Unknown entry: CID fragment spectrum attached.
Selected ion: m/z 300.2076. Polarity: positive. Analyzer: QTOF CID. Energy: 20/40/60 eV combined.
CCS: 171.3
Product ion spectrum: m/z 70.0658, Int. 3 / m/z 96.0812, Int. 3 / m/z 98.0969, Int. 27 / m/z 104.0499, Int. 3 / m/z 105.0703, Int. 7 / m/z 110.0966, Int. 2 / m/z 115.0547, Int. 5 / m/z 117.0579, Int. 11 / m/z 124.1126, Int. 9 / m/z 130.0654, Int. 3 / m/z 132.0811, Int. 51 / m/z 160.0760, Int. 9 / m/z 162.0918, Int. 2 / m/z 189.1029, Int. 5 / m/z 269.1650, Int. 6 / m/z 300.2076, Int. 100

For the [M+H]+ case the neutral comes to 300.2076 - 1.0073 = 299.2003 Da.
11 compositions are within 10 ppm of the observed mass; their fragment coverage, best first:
C18H25N3O +1.9 ppm, 98%
C11H22FN9 +7.0 ppm, 81%
C8H23F2N9O +3.2 ppm, 68%
Given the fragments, C18H25N3O is the most plausible formula (+1.9 ppm; RDBE 8).
Main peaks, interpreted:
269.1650 C17H21N2O+, loss of methylamine (CH5N)
160.0760 C10H10NO+, loss of C8H16N2
132.0811 C9H10N+, loss of C9H16N2O
124.1126 C8H14N+, loss of C10H12N2O
117.0579 C8H7N+, loss of C10H19N2O
105.0703 C8H9+, loss of C10H17N3O
98.0969 C6H12N+, loss of C12H14N2O
Which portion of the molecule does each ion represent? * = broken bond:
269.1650 *C1CCC(*)CN(C(=O)c2ccc3c(n2)CCCC3)CC1
160.0760 *C(=O)c1ccc2c(n1)CCCC2
132.0811 *c1ccc2c(n1)CCCC2
124.1126 *CCC1CCC(C*)N1C
Spectrum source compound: CN1C2CCC1CN(C(=O)c1ccc3c(n1)CCCC3)CC2, C18H25N3O.
